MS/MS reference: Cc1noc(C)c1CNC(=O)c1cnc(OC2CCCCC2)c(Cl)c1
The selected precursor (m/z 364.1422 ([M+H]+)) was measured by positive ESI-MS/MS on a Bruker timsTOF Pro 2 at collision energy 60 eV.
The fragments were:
68.050 262 C4H6N+
72.985 291
110.061 173 C6H8NO+
111.995 235 C5H3ClN+
127.990 600 C5H3ClNO+
155.001 229 C6H4ClN2O+
155.985 999 C6H3ClNO2+
173.012 522 C6H6ClN2O2+
